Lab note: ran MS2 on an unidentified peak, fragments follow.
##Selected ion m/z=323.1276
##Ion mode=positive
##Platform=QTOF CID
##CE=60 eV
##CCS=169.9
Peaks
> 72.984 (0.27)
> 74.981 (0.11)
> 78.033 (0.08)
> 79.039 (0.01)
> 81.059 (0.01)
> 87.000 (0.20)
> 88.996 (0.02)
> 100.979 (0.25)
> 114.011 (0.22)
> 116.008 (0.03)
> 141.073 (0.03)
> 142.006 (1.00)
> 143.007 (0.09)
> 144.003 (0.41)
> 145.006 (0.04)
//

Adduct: [M+H]+
Formula: C15H19ClN4O2
Smiles: Cc1nnc(CC2CCC(NC(=O)c3cc(Cl)cn3C)C2)o1
Name: 4-chloro-1-methyl-N-[(1S,3R)-3-[(5-methyl-1,3,4-oxadiazol-2-yl)methyl]cyclopentyl]-1H-pyrrole-2-carboxamide
